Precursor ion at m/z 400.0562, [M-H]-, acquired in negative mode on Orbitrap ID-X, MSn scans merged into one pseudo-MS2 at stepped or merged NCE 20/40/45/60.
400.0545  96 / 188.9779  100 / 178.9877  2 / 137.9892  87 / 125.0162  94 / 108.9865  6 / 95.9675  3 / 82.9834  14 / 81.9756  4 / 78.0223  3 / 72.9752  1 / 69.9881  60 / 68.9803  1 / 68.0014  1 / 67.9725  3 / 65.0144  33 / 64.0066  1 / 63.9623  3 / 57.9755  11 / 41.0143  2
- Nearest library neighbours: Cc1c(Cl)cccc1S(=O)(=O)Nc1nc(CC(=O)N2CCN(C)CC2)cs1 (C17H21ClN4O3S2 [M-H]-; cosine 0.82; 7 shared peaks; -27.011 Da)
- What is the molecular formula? C16H20ClN3O3S2
- Which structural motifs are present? amide; sulfonamide; benzene ring; thiazole; aryl chloride
- Structure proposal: CCN(CC)C(=O)Cc1csc(NS(=O)(=O)c2cccc(Cl)c2C)n1
